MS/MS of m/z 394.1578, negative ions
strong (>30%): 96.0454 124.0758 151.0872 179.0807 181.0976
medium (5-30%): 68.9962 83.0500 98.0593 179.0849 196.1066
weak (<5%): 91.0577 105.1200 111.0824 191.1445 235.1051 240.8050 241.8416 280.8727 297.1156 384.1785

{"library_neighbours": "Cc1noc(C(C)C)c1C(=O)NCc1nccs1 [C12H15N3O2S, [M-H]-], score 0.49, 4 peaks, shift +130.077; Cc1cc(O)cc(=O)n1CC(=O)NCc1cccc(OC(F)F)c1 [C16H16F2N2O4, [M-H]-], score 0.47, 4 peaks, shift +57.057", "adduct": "[M+HCOO]-", "formula": "C15H22F3N3O3", "rdbe": "5", "groups": "alcohol, urea, piperidine, trifluoromethyl", "smiles": "Cc1noc(C)c1CCCNC(=O)N1CCC(O)(C(F)(F)F)CC1", "instrument": "Bruker timsTOF Pro 2", "collision_energy": "60 eV", "ccs": "184.6"}
